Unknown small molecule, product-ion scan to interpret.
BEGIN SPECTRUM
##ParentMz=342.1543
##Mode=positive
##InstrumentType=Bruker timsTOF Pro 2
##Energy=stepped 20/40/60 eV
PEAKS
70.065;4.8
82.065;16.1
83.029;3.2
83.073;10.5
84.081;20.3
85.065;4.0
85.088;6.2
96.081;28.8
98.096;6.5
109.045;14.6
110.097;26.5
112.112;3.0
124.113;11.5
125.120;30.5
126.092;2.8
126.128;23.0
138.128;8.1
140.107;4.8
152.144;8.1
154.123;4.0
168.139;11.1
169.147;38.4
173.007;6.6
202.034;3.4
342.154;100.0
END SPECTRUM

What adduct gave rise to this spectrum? [M+H]+
Which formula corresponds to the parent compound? C17H24FNO3S
Best-matching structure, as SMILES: c1(F)c(C)cccc1S(=O)(=O)N1CCC(C2CCCOC2)CC1
